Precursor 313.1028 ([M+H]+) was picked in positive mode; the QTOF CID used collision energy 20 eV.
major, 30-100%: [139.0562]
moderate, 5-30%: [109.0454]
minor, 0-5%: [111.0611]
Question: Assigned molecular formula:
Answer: C14H17FN2O3S
Question: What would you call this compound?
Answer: 1-(2-{[(5-fluoro-2-methoxyphenyl)methyl]sulfanyl}acetyl)-3-(prop-2-en-1-yl)urea
Question: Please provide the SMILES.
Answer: C=CCNC(=O)NC(=O)CSCc1cc(F)ccc1OC
